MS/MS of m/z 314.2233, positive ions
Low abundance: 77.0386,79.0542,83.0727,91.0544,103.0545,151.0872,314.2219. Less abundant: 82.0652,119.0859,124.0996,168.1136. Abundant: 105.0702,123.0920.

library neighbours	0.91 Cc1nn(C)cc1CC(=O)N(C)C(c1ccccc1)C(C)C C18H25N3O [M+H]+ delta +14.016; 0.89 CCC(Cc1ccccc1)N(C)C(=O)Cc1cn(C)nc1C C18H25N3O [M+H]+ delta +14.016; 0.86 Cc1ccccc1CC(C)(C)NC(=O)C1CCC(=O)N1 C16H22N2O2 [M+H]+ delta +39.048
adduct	[M+H]+
formula	C19H27N3O
rdbe	8
groups	amide, benzene ring, pyrazole
smiles	Cc1ccccc1C(NC(=O)Cc1c(C)nn(C)c1C)C(C)C
instrument	Bruker timsTOF Pro 2
collision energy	40 eV
ccs	183.4
